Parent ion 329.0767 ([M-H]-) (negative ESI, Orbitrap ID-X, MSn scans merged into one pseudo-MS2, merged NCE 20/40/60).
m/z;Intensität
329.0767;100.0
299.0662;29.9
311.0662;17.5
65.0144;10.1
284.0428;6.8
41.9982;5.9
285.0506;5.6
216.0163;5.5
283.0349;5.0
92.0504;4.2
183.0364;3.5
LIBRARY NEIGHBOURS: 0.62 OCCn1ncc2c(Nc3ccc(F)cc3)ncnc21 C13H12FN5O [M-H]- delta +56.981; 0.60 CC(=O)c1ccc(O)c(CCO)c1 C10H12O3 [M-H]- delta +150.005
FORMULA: C17H15FN2O2S
FRAGMENTS: 311.0662 C17H12FN2OS-; 299.0662 C16H12FN2OS-; 285.0506 C15H10FN2OS-; 284.0428 C15H9FN2OS-; 41.9982 CNO-
DIAGNOSTIC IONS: 41.9982 = cyanate
SMILES: O=c1[nH]c(C2CCOCC2)nc2cc(-c3ccc(F)cc3)sc12
